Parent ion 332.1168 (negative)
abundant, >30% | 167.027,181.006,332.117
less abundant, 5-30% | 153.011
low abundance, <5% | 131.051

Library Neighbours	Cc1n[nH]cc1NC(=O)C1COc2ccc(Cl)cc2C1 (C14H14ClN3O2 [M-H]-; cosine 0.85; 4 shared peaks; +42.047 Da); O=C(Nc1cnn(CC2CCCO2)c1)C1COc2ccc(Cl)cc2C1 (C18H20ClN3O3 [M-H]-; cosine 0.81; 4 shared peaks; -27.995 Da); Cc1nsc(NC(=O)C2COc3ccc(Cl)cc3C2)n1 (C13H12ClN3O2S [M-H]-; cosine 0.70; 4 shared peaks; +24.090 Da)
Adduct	[M-H]-
Formula	C17H20ClN3O2
Smiles	CC(C)Cn1cc(NC(=O)C2COc3ccc(Cl)cc3C2)cn1
Instrument	Bruker timsTOF Pro 2
Collision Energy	stepped 20/40/60 eV
Ccs	210.3
